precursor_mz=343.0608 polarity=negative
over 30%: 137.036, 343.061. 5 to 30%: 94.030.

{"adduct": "[M-H]-", "formula": "C16H13ClN4O3", "smiles": "N(CCc1nc(-c2cccc(Cl)c2)no1)C(=O)c1ccc(O)nc1", "name": "N-{2-[3-(3-chlorophenyl)-1,2,4-oxadiazol-5-yl]ethyl}-6-hydroxypyridine-3-carboxamide", "instrument": "Bruker timsTOF Pro 2", "collision_energy": "20 eV", "ccs": "185.8"}
